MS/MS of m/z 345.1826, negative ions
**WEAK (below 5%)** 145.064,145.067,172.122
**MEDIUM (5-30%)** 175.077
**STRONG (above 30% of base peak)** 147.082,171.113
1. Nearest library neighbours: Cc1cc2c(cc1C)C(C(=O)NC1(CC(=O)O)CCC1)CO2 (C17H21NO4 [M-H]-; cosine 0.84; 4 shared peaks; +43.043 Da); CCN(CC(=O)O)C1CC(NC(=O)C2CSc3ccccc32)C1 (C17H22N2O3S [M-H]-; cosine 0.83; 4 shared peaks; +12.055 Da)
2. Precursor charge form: [M-H]-
3. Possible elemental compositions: C12H23F5N6 (-1.6 ppm), C19H26N2O4 (+1.8 ppm), C18H31ClO4 (-3.5 ppm), C14H27ClN6O2 (+4.3 ppm), C13H28F2N2O6 (-4.8 ppm); 38 CHNOPSFCl formulas within 10 ppm
4. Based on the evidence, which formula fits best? C19H26N2O4
5. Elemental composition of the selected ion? C19H25N2O4-
6. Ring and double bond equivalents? 8
7. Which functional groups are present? carboxylic acid; amide; tertiary amine; benzene ring; piperidine
8. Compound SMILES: Cc1cc2c(cc1C)C(C(=O)N1CCC(N(C)CC(=O)O)CC1)CO2
9. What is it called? 2-{[1-(5,6-dimethyl-2,3-dihydro-1-benzofuran-3-carbonyl)piperidin-4-yl](methyl)amino}acetic acid
10. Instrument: Bruker timsTOF Pro 2
11. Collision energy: 40 eV
12. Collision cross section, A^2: 191.3
